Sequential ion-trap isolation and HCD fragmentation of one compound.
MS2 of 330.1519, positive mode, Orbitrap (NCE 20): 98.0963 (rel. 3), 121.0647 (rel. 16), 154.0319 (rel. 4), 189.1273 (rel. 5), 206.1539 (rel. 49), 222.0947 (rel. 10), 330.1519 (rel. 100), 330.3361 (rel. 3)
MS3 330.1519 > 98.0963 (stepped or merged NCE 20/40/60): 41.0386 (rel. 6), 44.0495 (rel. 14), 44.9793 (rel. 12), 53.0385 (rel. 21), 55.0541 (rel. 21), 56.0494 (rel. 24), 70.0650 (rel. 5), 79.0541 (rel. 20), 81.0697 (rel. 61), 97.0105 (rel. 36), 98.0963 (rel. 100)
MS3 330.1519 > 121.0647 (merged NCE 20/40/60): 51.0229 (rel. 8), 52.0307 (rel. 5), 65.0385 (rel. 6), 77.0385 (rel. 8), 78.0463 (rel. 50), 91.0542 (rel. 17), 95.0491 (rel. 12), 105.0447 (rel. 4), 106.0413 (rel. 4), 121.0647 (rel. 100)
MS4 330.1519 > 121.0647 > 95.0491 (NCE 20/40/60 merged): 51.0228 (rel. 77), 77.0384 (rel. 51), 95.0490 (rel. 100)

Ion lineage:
C19H24NO2S+ -(C13H12O2S)-> C6H12N+
C19H24NO2S+ -(C11H15NOS)-> C8H9O+ -(C2H2)-> C6H7O+
The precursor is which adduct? [M+H]+
Proposed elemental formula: C19H23NO2S
Structure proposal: COc1ccc(C2CCCCN(C(=O)Cc3ccsc3)C2)cc1
